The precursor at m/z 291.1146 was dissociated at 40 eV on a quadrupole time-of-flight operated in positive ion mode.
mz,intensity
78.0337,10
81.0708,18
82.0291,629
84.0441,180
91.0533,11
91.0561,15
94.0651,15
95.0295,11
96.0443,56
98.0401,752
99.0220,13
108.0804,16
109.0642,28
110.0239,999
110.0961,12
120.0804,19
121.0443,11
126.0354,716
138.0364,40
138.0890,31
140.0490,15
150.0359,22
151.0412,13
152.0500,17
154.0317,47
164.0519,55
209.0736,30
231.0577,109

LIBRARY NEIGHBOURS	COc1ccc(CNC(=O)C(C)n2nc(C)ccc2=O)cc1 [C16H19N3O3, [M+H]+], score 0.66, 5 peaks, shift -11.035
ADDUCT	[M+H]+
FORMULA	C15H15FN2O3
GROUPS	amide, benzene ring, aryl fluoride
NAME	N-[2-(cyclopropylmethoxy)-4-fluorophenyl]-3-methyl-1,2-oxazole-5-carboxamide
SMILES	Cc1cc(C(=O)Nc2ccc(F)cc2OCC2CC2)on1
